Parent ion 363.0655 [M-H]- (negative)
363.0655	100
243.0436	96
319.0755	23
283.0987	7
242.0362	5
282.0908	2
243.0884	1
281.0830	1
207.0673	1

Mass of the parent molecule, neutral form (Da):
364.0727
Formula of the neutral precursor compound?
C19H13ClN4O2
Annotated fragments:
319.0755 C18H12ClN4-; 283.0987 C18H11N4-; 243.0436 C12H8ClN4-
Functional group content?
carboxylic acid, aniline nitrogen, benzene ring, imidazole, aryl chloride
Identify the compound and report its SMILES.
O=C(O)c1cccc(Nc2c(-c3cccc(Cl)c3)nc3cnccn23)c1
Which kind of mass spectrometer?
Orbitrap ID-X, MSn scans merged into one pseudo-MS2
CE:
merged NCE 20/40/45/60
